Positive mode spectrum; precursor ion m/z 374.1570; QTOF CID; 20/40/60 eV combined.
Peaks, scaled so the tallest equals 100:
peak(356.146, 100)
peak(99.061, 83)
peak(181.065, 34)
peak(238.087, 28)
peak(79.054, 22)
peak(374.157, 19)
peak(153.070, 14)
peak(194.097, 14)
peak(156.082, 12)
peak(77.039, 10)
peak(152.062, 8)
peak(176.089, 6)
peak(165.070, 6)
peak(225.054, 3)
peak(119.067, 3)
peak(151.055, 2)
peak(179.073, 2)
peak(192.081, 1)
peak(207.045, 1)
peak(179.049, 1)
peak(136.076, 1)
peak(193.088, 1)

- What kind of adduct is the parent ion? [M+H]+
- Calculate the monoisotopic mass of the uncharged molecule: 373.1489
- Elemental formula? C21H21F2NO3
- Structure, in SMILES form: CN(C(=O)c1ccccc1-c1ccccc1C(=O)O)C1CCC(F)(F)CC1
